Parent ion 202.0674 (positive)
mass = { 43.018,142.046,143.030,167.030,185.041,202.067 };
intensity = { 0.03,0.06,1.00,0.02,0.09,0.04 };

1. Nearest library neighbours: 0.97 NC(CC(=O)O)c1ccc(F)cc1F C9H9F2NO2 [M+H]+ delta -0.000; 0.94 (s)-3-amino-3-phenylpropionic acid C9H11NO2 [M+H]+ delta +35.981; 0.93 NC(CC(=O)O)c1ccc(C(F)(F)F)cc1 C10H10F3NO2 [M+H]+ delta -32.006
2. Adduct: [M+H]+
3. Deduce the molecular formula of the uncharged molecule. C9H9F2NO2
4. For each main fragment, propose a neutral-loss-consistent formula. 185.041 C9H7F2O2+; 142.046 C7H6F2N+
5. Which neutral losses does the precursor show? H3N (ammonia) to 185.041, C2H4O2 (acetic acid) to 142.046
6. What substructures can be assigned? carboxylic acid, primary amine, benzene ring, aryl fluoride
7. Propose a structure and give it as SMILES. NC(CC(=O)O)c1c(F)cccc1F
8. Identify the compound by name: (3R)-3-amino-3-(2,6-difluorophenyl)propanoic acid
9. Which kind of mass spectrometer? Orbitrap ID-X
10. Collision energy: NCE 20%
